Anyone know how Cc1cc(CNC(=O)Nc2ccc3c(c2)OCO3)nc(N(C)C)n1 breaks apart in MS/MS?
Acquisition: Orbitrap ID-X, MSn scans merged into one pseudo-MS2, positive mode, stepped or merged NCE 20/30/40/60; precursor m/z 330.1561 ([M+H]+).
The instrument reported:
# Mass Abundance assignment
330.1561 44.8 C16H20N5O3+
193.1084 61.0 C9H13N4O+
167.1292 100.0 C8H15N4+
165.1135 5.8 C8H13N4+
150.1024 58.7 C8H12N3+
138.1025 7.0 C7H12N3+
136.0390 3.7 C7H6NO2+
123.0916 3.0
109.0759 5.9 C6H9N2+
107.0603 4.5 C6H7N2+
95.0603 2.6 C5H7N2+
94.0650 4.9 C6H8N+
82.0650 2.7
80.0494 7.1 C5H6N+
79.0290 2.2
72.0807 3.1
71.0603 20.3
53.0385 6.9
44.0495 5.0 C2H6N+
42.0338 4.1 C2H4N+
